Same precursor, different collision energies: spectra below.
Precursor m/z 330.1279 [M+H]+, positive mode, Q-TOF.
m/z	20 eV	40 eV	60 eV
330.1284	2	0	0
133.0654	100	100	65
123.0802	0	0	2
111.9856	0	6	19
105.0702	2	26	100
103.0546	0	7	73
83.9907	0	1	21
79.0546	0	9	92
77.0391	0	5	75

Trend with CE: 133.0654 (C9H9O+) dominant early, 105.0702 (C8H9+) dominant late.
- Fragmentation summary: 133.0654 C9H9O+; 111.9856 C4H2NOS+; 105.0702 C8H9+; 103.0546 C8H7+; 83.9907 C3H2NS+; 79.0546 C6H7+; 77.0391 C6H5+
- Deduce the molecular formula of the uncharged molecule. C17H19N3O2S
- Elucidated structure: CCc1ccc(C(=O)N2CCN(C(=O)c3cncs3)CC2)cc1
- Which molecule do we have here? 1-(4-ethylbenzoyl)-4-(1,3-thiazole-5-carbonyl)piperazine
